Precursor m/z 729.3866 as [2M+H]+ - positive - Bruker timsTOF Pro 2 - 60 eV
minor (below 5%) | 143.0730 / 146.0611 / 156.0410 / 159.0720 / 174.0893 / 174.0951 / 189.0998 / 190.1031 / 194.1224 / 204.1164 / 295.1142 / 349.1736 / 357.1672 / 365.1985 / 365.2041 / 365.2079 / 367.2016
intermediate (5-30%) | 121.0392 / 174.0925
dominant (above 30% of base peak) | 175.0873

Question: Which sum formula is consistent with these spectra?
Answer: C21H24N4O2
Question: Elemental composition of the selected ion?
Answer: C42H49N8O4+
Question: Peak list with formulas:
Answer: 175.0873 C10H11N2O+; 174.0925 C11H12NO+; 121.0392 C6H5N2O+
Question: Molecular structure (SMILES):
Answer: N(CCc1c[nH]c2cccc(OC)c12)C(=O)c1ccc(NCC2CC2)nc1
Question: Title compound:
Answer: 6-[(cyclopropylmethyl)amino]-N-[2-(4-methoxy-1H-indol-3-yl)ethyl]pyridine-3-carboxamide
